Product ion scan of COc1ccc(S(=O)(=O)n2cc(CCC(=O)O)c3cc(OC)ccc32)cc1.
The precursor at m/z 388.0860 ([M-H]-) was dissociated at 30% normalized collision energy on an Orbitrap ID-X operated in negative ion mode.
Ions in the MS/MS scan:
171.012 100
155.988 15
172.076 11
108.021 7
157.053 4
388.085 3
79.957 3
